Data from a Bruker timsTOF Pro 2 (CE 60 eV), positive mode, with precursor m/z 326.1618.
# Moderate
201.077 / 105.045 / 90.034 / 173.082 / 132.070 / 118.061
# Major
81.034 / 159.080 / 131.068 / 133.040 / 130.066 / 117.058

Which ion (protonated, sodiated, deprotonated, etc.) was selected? [M+H]+. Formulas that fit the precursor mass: C17H19N5O2 (+2.0 ppm), C14H23ClF3N3 (+3.9 ppm), C10H24FN7S2 (+8.2 ppm); 31 CHNOPSFCl formulas within 10 ppm. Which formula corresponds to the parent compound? C17H19N5O2. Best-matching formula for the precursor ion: C17H20N5O2+. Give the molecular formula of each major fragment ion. 201.077 C10H9N4O+; 133.040 C7H5N2O+; 81.034 C5H5O+. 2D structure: CCN(Cc1ccco1)C(=O)NCc1ccnc(-n2cccn2)c1. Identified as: 3-ethyl-3-[(furan-2-yl)methyl]-1-{[2-(1H-pyrazol-1-yl)pyridin-4-yl]methyl}urea.
